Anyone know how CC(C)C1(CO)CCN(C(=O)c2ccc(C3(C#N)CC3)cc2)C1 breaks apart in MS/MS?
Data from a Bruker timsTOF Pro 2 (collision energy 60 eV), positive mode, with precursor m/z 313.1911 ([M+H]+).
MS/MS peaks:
above 30% of base peak: 115.055
5-30%: 141.058 116.050 142.065 140.050 170.062 89.039
